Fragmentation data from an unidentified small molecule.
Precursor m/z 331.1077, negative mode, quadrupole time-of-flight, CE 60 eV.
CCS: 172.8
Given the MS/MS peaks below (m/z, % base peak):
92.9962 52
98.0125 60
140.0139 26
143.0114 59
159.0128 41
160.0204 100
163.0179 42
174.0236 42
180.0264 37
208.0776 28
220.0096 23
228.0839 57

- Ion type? [M-H]-
- What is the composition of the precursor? C15H15F4N2O2-
- Looking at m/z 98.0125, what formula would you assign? C3H2N2O2-
- What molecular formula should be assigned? C15H16F4N2O2
- Rings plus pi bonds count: 7
- Compound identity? 2-{N-cyclopentyl-1-[4-fluoro-3-(trifluoromethyl)phenyl]formamido}acetamide
- Structural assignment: NC(=O)CN(C(=O)c1ccc(F)c(C(F)(F)F)c1)C1CCCC1
